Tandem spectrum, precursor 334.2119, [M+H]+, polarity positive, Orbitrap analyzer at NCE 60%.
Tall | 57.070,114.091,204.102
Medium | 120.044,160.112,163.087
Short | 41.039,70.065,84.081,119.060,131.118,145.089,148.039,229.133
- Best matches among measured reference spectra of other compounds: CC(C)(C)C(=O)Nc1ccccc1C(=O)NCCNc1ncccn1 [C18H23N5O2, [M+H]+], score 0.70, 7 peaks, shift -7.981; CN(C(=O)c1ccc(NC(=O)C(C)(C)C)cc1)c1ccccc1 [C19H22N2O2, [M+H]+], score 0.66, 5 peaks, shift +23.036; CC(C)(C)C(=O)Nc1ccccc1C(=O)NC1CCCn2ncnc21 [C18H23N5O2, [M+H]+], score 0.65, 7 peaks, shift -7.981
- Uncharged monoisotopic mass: 333.2052
- What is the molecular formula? C18H27N3O3
- State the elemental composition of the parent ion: C18H28N3O3+
- Resolved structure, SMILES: CC(C)(C)C(=O)Nc1ccccc1C(=O)NCCN1CCOCC1
